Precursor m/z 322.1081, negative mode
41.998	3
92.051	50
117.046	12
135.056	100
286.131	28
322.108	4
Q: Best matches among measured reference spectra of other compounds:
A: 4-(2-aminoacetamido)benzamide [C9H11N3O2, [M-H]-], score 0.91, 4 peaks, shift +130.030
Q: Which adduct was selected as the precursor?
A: [M+Cl]-
Q: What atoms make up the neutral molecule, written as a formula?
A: C14H17N5O2
Q: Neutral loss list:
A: ClH (hydrogen chloride) to 286.131
Q: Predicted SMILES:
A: Cc1cc(CNC(=O)Nc2ccc(C(N)=O)cc2)n(C)n1
Q: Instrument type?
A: Orbitrap ID-X, MSn scans merged into one pseudo-MS2
Q: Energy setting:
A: NCE 15/20/40/60 merged
